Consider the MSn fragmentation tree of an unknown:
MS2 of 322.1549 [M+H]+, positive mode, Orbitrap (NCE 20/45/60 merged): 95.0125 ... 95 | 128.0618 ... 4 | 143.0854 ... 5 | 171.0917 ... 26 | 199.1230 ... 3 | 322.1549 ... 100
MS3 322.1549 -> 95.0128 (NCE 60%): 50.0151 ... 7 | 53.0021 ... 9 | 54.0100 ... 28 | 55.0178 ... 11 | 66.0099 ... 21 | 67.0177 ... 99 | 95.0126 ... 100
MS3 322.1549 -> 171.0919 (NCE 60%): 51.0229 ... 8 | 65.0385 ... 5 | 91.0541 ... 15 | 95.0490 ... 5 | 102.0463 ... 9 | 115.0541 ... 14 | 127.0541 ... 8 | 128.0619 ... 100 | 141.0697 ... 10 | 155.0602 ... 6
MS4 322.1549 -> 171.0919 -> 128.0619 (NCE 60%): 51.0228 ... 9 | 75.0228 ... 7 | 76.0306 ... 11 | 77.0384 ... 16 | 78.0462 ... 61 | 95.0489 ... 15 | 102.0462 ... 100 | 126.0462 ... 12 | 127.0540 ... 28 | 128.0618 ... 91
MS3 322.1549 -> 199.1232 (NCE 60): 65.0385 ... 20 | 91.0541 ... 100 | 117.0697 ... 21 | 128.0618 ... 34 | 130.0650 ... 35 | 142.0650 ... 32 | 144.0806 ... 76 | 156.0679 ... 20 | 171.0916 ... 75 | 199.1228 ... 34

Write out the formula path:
C19H20N3O2+ -(C14H17N3)-> C5H3O2+
C19H20N3O2+ -(C8H9NO2)-> C11H11N2+ -(CH3N2)-> C10H8+
C19H20N3O2+ -(C6H5NO2)-> C13H15N2+
{"formula": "C19H19N3O2", "smiles": "Cc1cccc(-c2cc3n(n2)CCCN(C(=O)c2ccoc2)C3)c1"}
